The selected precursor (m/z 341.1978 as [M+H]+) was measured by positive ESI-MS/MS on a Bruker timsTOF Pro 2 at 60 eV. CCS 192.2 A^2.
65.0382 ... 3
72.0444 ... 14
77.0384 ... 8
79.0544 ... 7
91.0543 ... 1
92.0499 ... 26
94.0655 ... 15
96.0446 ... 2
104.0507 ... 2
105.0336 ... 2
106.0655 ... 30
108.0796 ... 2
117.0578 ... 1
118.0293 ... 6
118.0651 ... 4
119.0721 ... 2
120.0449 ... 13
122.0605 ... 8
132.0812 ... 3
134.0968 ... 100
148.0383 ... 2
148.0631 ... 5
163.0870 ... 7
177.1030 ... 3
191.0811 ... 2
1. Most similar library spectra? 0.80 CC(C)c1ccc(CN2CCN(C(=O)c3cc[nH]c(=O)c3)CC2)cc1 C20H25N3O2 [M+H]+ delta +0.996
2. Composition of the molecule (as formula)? C19H24N4O2
3. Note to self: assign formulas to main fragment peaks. 134.0968 C9H12N+; 106.0655 C7H8N+; 92.0499 C6H6N+
4. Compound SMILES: Cc1cccnc1CCCNC(=O)c1ccc(C(=O)N(C)C)nc1C
